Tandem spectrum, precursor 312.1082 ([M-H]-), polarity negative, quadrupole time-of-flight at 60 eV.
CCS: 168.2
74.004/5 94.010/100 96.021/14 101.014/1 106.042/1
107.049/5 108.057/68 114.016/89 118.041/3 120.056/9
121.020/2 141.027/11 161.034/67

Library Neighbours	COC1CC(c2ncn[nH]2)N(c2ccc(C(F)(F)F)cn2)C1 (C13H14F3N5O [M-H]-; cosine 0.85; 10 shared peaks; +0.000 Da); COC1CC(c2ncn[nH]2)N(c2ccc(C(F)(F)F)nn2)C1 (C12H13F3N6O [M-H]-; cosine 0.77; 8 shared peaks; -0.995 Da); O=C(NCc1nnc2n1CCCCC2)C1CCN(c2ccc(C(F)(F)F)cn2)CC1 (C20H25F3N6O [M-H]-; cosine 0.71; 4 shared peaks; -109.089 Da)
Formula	C13H14F3N5O
Fragments	161.034 C6H4F3N2-; 141.027 C6H3F2N2-; 120.056 C6H6N3-; 108.057 C5H6N3-; 96.021 C3H2N3O-; 74.004 C5N-
Smiles	c1nc(NCC2CCOC2c2ncn[nH]2)ccc1C(F)(F)F
